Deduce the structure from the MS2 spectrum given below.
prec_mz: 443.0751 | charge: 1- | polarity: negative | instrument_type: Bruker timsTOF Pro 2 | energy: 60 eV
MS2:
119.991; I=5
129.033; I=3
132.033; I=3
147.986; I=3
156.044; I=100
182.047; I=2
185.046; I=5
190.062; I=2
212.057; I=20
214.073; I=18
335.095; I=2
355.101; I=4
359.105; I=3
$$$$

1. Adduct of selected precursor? [M-H]-
2. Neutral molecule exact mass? 444.0828
3. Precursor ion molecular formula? C16H14F3N6O4S-
4. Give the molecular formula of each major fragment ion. 214.073 C10H8N5O-; 212.057 C10H6N5O-; 119.991 C6H2NS-
5. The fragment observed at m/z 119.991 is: C6H2NS-
6. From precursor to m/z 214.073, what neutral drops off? C6H6F3NO3S
7. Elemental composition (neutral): C16H15F3N6O4S
8. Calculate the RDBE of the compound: 11
9. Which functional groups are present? amide; lactam; aniline nitrogen; sulfonamide; benzene ring; trifluoromethyl
10. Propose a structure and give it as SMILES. CN(C(=O)c1ccc2c(c1)S(=O)(=O)Nc1ncnn1-2)C1CCN(CC(F)(F)F)C1=O
